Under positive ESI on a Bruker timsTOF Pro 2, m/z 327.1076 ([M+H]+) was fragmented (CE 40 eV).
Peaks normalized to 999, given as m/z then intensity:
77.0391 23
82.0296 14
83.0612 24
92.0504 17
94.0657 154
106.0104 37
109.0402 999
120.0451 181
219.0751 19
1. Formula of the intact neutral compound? C14H13F3N4O2
2. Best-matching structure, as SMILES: Cc1[nH]ncc1C(=O)Nc1ccc(C(=O)NCC(F)(F)F)cc1
3. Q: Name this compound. 5-methyl-N-{4-[(2,2,2-trifluoroethyl)carbamoyl]phenyl}-1H-pyrazole-4-carboxamide
